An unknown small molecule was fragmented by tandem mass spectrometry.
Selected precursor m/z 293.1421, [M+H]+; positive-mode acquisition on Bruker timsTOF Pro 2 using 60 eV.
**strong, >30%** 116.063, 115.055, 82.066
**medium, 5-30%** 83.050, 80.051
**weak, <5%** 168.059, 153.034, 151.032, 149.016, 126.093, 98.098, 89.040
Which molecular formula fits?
C16H21ClN2O
Propose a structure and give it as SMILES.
O=C(CC1CCNCC1)NC1(c2ccc(Cl)cc2)CC1
